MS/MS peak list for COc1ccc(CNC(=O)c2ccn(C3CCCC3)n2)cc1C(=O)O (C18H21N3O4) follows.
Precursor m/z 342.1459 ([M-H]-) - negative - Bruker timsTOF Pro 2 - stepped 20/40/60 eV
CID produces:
119.049 20 C8H7O-
120.017 2
143.053 39
159.056 31 C9H7N2O-
178.097 56 C9H12N3O-
200.080 22
200.084 53
203.013 2
230.091 100 C12H12N3O2-
230.099 25
268.135 12
296.137 24 C17H18N3O2-
298.154 27 C17H20N3O2-
342.148 7
